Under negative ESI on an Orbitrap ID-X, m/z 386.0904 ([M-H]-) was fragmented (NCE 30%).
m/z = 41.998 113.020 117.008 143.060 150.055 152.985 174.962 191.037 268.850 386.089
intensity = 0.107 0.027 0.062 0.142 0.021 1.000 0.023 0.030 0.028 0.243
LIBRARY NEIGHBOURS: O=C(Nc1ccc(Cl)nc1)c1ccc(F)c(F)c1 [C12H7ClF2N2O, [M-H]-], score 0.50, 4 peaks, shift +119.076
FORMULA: C19H18ClN3O4
FRAGMENTS: 152.985 C6H2ClN2O-; 143.060 C9H7N2-; 117.008 C6HN2O-; 41.998 CNO-
SMILES: O=C1Nc2nc(Cl)ccc2C2(CCN(C(=O)OCc3ccccc3)CC2)O1
